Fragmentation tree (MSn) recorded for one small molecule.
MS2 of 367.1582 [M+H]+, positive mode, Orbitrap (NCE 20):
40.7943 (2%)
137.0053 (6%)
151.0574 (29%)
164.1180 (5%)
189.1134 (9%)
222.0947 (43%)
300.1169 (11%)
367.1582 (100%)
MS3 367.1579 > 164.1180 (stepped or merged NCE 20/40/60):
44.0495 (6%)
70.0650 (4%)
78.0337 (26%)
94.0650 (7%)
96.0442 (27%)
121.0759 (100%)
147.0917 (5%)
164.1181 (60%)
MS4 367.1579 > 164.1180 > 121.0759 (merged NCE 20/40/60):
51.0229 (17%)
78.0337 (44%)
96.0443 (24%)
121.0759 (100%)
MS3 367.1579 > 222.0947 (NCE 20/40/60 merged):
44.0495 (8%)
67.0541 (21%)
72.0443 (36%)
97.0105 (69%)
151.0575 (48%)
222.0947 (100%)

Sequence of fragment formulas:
C20H23N4OS+ -(C8H7N3)-> C12H16NOS+
formula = C20H22N4OS
smiles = O=C(NCCn1cc(-c2cccnc2)cn1)C1(c2cccs2)CCCC1
